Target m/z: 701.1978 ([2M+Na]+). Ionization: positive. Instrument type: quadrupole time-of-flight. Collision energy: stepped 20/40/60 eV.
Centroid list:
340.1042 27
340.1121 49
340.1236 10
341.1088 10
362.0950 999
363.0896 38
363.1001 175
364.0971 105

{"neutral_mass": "339.1041", "formula": "C18H17N3O2S"}
